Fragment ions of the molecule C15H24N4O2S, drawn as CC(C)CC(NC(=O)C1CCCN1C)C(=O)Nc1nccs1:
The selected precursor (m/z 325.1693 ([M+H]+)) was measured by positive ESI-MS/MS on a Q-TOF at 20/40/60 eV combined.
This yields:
82.066	46	C5H8N+
84.081	999	C5H10N+
101.017	89	C3H5N2S+
197.165	391	C11H21N2O+
225.161	178	C12H21N2O2+
325.170	208	C15H25N4O2S+
CCS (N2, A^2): 183.3
